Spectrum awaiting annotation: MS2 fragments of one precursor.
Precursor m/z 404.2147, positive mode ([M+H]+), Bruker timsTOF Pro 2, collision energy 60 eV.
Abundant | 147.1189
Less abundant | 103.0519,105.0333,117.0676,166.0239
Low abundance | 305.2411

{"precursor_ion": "C22H28F2N3O2+", "formula": "C22H27F2N3O2", "rdbe": "10", "smiles": "c1cccc(CC(Cc2ccccc2F)NC(=O)NC(C(N)=O)C(C)(C)C)c1F"}
